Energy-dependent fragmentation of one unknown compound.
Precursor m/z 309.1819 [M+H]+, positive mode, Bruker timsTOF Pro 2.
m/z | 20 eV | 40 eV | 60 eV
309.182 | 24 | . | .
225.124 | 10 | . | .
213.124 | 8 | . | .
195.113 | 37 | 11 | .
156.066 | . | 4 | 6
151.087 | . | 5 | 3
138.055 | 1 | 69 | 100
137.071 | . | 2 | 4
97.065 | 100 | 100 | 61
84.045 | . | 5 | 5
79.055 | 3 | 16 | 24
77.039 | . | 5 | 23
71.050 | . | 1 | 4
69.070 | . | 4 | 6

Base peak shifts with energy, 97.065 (C6H9O+) first, then 138.055 (C7H8NO2+) at the top of the ramp.
{"fragments": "195.113 C10H15N2O2+, 138.055 C7H8NO2+, 97.065 C6H9O+, 79.055 C6H7+, 77.039 C6H5+", "formula": "C16H24N2O4", "smiles": "CCCc1cc(C(=O)N2CC(C)OC3(CCCOC3)C2)no1"}
